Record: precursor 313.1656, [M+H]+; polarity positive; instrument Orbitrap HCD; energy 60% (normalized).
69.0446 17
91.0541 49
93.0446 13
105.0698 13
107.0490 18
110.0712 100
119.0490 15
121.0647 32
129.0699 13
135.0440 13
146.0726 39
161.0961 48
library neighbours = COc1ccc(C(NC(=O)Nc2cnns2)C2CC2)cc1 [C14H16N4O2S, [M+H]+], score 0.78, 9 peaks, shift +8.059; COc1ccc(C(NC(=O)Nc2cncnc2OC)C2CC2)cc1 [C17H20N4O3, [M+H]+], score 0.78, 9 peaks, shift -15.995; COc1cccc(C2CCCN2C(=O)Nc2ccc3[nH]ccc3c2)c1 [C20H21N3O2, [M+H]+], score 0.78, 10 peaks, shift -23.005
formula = C17H20N4O2
precursor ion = C17H21N4O2+
fragments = 161.0961 C11H13O+, 146.0726 C10H10O+, 121.0647 C8H9O+, 119.0490 C8H7O+, 110.0712 C5H8N3+, 107.0490 C7H7O+, 91.0541 C7H7+, 69.0446 C3H5N2+
smiles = COc1ccc(C2CCCN2C(=O)Nc2ccnc(C)n2)cc1
